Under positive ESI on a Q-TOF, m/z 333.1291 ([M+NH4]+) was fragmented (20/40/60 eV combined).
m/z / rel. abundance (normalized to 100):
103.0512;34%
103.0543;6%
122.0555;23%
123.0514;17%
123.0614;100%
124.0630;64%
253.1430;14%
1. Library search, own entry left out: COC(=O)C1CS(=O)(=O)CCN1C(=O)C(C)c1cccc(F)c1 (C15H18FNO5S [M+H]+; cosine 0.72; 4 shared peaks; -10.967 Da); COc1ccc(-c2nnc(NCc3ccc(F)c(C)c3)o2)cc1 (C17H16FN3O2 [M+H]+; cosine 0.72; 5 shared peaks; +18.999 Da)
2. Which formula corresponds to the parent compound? C14H18FNO4S
3. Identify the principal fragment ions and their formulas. 123.0614 C8H8F+; 103.0543 C8H7+
4. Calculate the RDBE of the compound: 6
5. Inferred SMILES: Cc1ccc(CS(=O)(=O)N(CC(=O)O)C2CCC2)cc1F
